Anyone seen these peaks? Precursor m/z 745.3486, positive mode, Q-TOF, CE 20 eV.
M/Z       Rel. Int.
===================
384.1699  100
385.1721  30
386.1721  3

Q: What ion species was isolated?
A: [2M+Na]+
Q: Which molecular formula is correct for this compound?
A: C19H24FN3O3
Q: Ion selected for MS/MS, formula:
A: C38H48F2N6NaO6+
Q: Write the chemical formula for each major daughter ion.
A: 384.1699 C19H24FN3NaO3+
